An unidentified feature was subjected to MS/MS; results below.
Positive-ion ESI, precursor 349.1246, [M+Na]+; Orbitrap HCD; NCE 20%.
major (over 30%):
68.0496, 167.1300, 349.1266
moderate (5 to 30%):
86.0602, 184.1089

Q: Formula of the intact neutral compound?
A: C15H17F3N4O
Q: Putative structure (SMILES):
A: CCC(=O)NCc1cn(C(C)c2ccc(C(F)(F)F)cc2)nn1
